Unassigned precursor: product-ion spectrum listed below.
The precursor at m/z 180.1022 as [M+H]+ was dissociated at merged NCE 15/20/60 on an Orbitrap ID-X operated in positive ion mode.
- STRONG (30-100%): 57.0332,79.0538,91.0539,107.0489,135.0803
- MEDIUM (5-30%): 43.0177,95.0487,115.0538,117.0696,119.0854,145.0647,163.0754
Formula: C10H13NO2
Name: 2-amino-2-phenylbutanoic acid
Smiles: CCC(N)(C(=O)O)c1ccccc1
